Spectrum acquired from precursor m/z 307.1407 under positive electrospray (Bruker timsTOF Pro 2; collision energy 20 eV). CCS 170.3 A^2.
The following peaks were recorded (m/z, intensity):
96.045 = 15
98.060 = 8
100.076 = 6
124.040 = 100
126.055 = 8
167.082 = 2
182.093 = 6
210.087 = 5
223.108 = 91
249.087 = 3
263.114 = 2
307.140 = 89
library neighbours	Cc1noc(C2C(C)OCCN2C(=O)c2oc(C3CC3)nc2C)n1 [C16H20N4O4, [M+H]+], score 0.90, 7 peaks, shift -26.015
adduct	[M+H]+
candidate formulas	C14H18N4O4 (+2.0 ppm), C12H23N2O5P (-3.4 ppm), C14H26O3S2 (+3.6 ppm), C9H19ClN8O2 (+4.8 ppm); 28 CHNOPSFCl formulas within 10 ppm
formula	C14H18N4O4
diagnostic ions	100.076 = methylene-morpholinium
smiles	Cc1noc(C2C(C)OCCN2C(=O)c2oc(C)nc2C)n1
